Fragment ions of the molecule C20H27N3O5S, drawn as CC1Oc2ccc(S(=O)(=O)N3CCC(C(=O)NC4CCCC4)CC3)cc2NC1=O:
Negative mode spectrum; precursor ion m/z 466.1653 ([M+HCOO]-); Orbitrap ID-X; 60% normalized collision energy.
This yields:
Tall [above 30% of base peak] | 149.0473 / 161.0473 / 162.0551 / 177.0420 / 226.0169 / 241.0278 / 392.1640 / 420.1589
Medium [5-30%] | 133.0160 / 138.0189 / 164.0344 / 180.9829 / 197.0142 / 225.0090 / 335.0696 / 376.1327
